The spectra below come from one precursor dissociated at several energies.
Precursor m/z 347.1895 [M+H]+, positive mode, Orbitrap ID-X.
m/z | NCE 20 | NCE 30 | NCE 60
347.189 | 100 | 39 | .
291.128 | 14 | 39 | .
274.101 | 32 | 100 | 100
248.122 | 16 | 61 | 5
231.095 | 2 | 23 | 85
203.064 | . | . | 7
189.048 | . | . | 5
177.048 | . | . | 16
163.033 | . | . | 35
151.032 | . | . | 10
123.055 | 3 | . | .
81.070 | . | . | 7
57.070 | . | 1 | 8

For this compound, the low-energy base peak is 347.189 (C18H27N4OS+) and the high-energy base peak is 274.101 (C14H16N3OS+).
Q: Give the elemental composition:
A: C18H26N4OS
Q: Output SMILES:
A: CC(C)(C)NC(=O)NCC1CCN(c2nc3ccccc3s2)CC1
